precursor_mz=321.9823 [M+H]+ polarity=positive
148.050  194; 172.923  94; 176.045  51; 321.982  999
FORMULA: C12H8BrN3O3
SMILES: O=C(Nc1ccc2[nH]c(=O)[nH]c2c1)c1ccc(Br)o1
INSTRUMENT: Orbitrap ID-X
COLLISION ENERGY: NCE 20
